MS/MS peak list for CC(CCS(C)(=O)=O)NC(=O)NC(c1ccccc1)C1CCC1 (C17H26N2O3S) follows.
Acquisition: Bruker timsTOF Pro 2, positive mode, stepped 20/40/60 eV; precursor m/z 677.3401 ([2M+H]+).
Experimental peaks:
- 339.174=100
- 152.075=77
- 135.049=12
- 67.054=9
